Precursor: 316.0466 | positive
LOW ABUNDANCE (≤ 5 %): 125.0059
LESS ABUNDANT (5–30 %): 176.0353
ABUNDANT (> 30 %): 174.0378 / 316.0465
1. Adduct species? [M+H]+
2. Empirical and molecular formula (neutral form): C16H13NO2S2
3. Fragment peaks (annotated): 174.0378 C10H8NS+
4. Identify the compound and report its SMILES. O=S(=O)(Cc1csc(-c2ccccc2)n1)c1ccccc1
5. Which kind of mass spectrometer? Bruker timsTOF Pro 2
6. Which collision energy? 20 eV
7. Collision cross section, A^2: 169.7
